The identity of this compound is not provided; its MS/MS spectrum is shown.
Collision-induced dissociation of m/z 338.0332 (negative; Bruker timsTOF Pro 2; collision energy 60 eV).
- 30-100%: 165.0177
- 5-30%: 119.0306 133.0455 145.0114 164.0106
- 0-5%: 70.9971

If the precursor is [M-H]-, then M = 338.0332 + 1.0073 = 339.0405 Da.
Note: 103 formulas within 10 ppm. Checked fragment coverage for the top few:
C14H14Cl2F3NO +0.1 ppm, 100%
C13H8F3N5OS +0.9 ppm, 100%
C15H14FNO3S2 +1.7 ppm, 100%
C10H6F5N5O3 +4.1 ppm, 100%
Tied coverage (C15H14FNO3S2 / C10H6F5N5O3). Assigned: C15H14FNO3S2 | +1.7 ppm | RDBE 9
Fragment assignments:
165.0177 C9H6FS-, loss of C6H7NO3S
164.0106 C9H5FS-, loss of C6H8NO3S
145.0114 C9H5S-, loss of C6H8FNO3S
Possible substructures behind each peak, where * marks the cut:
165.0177 *c1sc2cccc(F)c2c1C
164.0106 *c1sc2cccc(F)c2c1C
145.0114 *c1sc2cccc(*)c2c1C
All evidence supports C15H14FNO3S2 with the connectivity Cc1c(C(=O)NC2(C(=O)O)CCSC2)sc2cccc(F)c12.
